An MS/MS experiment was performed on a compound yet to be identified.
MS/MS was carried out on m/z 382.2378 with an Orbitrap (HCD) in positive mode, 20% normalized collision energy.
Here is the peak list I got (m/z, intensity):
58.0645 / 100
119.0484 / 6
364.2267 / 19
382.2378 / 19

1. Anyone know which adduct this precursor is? [M+H]+
2. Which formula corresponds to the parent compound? C24H31NO3
3. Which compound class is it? Phenylpropanoids and polyketides / Depsides and depsidones
4. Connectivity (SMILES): Cc1ccc(C(=O)Oc2ccc(C(CN(C)C)C3(O)CCCCC3)cc2)cc1
5. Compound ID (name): Ansofaxine
